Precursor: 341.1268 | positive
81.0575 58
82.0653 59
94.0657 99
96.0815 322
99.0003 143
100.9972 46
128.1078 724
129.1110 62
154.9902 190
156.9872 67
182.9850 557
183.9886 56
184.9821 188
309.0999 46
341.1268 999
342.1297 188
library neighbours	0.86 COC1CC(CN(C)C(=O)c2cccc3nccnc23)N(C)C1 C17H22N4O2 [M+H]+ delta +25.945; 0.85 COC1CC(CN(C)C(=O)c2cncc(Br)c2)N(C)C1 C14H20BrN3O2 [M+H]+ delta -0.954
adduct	[M+H]+
neutral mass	340.1190
candidate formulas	C15H13FN8O (-0.3 ppm), C16H21ClN2O4 (+1.6 ppm), C14H18ClFN6O (-5.7 ppm); 70 CHNOPSFCl formulas within 10 ppm
formula	C16H21ClN2O4
fragments	182.9850 C8H4ClO3+; 128.1078 C7H14NO+; 96.0815 C6H10N+
groups	amide; methoxy; tertiary amine; benzene ring; pyrrolidine; aryl chloride
smiles	c1c(C(=O)N(C)CC2CC(OC)CN2C)cc2c(c1Cl)OCO2
instrument	Bruker timsTOF Pro 2
collision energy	20/40/60 eV combined
ccs	177.9
